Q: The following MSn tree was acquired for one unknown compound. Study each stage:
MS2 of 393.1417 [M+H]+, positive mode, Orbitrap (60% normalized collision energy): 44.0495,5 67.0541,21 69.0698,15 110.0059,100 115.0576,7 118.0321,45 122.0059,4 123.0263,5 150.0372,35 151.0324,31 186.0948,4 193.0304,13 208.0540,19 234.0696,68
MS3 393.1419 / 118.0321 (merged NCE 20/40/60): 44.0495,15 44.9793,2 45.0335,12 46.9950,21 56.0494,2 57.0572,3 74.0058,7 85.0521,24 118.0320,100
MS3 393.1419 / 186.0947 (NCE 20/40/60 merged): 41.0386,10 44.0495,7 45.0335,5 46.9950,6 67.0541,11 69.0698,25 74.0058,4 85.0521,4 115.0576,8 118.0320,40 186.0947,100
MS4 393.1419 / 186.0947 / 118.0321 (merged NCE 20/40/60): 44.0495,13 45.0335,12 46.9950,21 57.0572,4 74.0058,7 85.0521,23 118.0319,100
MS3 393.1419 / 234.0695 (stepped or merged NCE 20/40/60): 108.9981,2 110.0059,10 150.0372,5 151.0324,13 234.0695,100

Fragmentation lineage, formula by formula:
C18H25N4O2S2+, minus C14H17N3OS gives C4H8NOS+
C18H25N4O2S2+, minus C9H9N3OS gives C9H16NOS+, minus C5H8 gives C4H8NOS+
C18H25N4O2S2+, minus C7H13NOS gives C11H12N3OS+
Write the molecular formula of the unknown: C18H24N4O2S2. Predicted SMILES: c1ccc(-c2nn(CCNC(=O)CSC3CCCC3)c(=O)n2C2CC2)s1.
